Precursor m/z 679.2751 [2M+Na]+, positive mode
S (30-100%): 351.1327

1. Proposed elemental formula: C18H20N2O4
2. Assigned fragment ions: 351.1327 C18H20N2NaO4+
3. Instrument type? Bruker timsTOF Pro 2
4. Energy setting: 20/40/60 eV combined
5. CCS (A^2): 252.2
